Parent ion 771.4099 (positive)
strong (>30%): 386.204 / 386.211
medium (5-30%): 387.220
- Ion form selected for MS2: [2M+H]+
- Molecular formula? C21H27N3O4
- Instrument: Bruker timsTOF Pro 2
- Energy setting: 20 eV
- Collision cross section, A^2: 292.2
